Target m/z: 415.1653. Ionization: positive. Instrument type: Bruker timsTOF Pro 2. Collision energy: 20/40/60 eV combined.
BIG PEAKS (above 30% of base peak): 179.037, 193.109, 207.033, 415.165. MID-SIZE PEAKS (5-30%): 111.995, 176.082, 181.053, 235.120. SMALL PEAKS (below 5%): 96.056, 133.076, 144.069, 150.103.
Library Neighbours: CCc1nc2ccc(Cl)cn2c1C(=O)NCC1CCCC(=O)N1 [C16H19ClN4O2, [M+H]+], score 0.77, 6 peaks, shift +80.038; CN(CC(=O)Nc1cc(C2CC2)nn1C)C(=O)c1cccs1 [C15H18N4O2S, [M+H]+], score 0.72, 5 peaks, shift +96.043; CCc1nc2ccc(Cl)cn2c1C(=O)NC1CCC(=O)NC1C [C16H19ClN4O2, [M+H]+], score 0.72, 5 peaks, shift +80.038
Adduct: [M+H]+
Candidate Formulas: C20H23ClN6O2 (+2.2 ppm), C18H19F5N6 (-2.7 ppm), C14H28Cl2N6O4 (+7.5 ppm); 161 CHNOPSFCl formulas within 10 ppm
Formula: C20H23ClN6O2
Fragments: 207.033 C10H8ClN2O+; 193.109 C9H13N4O+; 181.053 C9H10ClN2+; 179.037 C9H8ClN2+; 176.082 C9H10N3O+
Smiles: CCc1nc2ccc(Cl)cn2c1C(=O)N1CCCC(c2n[nH]cc2NC(C)=O)C1
